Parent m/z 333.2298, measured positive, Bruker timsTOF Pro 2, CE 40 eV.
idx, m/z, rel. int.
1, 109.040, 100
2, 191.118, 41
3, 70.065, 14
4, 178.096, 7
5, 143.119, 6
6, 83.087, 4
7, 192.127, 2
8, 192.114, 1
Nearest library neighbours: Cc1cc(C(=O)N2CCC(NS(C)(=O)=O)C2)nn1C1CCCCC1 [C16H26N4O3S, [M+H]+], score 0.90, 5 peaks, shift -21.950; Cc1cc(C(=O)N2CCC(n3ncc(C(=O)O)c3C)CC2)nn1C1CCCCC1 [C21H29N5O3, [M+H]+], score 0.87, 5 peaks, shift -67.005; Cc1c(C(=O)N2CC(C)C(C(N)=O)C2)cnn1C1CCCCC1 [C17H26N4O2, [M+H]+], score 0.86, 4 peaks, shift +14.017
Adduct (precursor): [M+H]+
Provide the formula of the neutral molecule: C18H28N4O2
Identify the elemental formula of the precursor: C18H29N4O2+
Which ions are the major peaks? 191.118 C11H15N2O+, 109.040 C5H5N2O+, 70.065 C4H8N+
Identify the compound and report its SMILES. Cc1c(C(=O)N2CCCC2C(=O)N(C)C)cnn1C1CCCCC1
